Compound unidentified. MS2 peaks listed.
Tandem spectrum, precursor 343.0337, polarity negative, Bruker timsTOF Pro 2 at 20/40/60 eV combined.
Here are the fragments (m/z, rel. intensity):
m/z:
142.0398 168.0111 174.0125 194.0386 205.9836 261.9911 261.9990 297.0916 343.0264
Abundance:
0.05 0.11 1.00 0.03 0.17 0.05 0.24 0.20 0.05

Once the [M-H]- adduct is accounted for, M = 343.0337 + 1.0073 = 344.0410 Da.
Within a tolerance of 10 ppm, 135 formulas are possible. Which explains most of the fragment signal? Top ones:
C8H9F4N6O3P 0.0 ppm, 89%
C12H13N2O8P +0.1 ppm, 89%
C12H13FN4O3S2 -1.0 ppm, 89%
C10H7F3N8OS -1.7 ppm, 89%
C15H12N4O2S2 +2.4 ppm, 87%
The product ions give C15H12N4O2S2 and C12H13N2O8P the same support; formula: C15H12N4O2S2 (+2.4 ppm, RDBE 12).
Product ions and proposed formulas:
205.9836 C8H4N3S2-, loss of C7H7NO2
174.0125 C8H4N3S-, loss of C7H7NO2S
168.0111 C7H6NO2S-, loss of C8H5N3S
Result: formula C15H12N4O2S2, SMILES O=C(CSc1nnc2sc3ccccc3n12)NCc1ccco1
